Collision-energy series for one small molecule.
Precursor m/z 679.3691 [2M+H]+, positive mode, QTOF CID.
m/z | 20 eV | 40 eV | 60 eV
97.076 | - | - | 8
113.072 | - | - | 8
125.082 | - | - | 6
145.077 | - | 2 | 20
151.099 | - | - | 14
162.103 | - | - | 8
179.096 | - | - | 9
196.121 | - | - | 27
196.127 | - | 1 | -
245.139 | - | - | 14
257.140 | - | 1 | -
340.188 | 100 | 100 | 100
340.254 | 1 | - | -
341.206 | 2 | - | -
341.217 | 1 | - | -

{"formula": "C17H21N7O", "smiles": "Cc1nnc2n1CC(C(=O)NCCc1nc3ccccc3[nH]1)N(C)C2"}
